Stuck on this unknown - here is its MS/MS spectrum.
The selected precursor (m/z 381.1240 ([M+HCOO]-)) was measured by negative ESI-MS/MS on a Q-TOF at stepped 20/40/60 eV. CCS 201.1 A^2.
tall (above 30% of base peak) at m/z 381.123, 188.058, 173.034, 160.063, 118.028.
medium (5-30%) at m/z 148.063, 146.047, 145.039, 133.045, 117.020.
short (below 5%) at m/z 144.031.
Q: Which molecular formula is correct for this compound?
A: C20H17FN2O2
Q: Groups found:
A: amide; benzene ring; pyridine; aryl fluoride
Q: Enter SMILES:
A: CC1c2c(F)cccc2CCN1C(=O)c1c[nH]c(=O)c2ccccc12
